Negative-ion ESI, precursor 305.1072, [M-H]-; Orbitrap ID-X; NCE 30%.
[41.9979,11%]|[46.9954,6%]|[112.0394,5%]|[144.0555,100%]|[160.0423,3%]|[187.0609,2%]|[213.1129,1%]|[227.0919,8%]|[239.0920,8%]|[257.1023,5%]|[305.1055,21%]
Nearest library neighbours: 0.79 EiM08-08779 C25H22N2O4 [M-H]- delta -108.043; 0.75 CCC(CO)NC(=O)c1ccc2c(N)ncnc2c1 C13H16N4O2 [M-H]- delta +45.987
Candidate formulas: C12H20FN2O4P (0.0 ppm), C11H22ClF3N2S (+0.1 ppm), C14H18N4O2S (-1.9 ppm); 21 CHNOPSFCl formulas within 5 ppm
Elemental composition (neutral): C14H18N4O2S
Peak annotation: 239.0920 C13H11N4O-, 227.0919 C12H11N4O-, 144.0555 C8H6N3-, 46.9954 CH3S-, 41.9979 CNO-
2D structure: CSCCC(CO)NC(=O)c1cc(-c2ccccn2)n[nH]1
